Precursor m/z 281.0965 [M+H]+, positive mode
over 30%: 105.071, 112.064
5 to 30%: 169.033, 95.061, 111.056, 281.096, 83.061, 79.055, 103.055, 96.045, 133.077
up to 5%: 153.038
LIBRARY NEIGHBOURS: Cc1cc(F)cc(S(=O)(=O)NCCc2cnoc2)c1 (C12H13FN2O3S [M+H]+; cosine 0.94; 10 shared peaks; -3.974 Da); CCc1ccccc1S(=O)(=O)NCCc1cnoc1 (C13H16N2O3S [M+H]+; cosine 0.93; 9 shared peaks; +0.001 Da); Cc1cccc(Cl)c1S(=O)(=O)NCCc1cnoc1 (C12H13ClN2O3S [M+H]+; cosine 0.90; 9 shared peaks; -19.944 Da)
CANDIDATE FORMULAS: C21H12O (+1.5 ppm), C10H14F6O2 (-2.1 ppm), C13H16N2O3S (+3.8 ppm), C15H14F2O3 (-6.7 ppm), C7H17N6O2PS (+7.5 ppm); 35 CHNOPSFCl formulas within 10 ppm
FORMULA: C13H16N2O3S
FRAGMENTS: 169.033 C8H9O2S+, 112.064 C5H8N2O+, 105.071 C8H9+
NAME: 3-ethyl-N-[2-(1,2-oxazol-4-yl)ethyl]benzene-1-sulfonamide
SMILES: CCc1cccc(S(=O)(=O)NCCc2cnoc2)c1
INSTRUMENT: Bruker timsTOF Pro 2
COLLISION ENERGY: 20 eV
CCS: 168.2
